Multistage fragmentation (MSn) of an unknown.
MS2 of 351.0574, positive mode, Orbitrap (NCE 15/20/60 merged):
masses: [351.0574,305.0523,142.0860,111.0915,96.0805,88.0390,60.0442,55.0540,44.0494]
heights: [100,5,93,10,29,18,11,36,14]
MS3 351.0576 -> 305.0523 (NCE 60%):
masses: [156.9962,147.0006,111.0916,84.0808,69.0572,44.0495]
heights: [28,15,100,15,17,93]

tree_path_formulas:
C13H17ClFN2O4S+ -(CH2O2)-> C12H15ClFN2O2S+
adduct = [M+H]+
formula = C13H16ClFN2O4S
smiles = O=C(O)CN1CCC(NS(=O)(=O)c2cc(F)cc(Cl)c2)CC1
